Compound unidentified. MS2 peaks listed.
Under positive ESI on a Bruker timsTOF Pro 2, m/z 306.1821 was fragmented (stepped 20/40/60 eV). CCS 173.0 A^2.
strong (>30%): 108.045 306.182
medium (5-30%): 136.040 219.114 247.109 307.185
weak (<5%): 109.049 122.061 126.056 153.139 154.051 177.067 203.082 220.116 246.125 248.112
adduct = [M+H]+
neutral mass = 305.1739
formula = C16H23N3O3
smiles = CCCNC(=O)C1CCCN(C(=O)c2cccc(=O)n2C)C1
name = 1-(1-methyl-6-oxo-1,6-dihydropyridine-2-carbonyl)-N-propylpiperidine-3-carboxamide
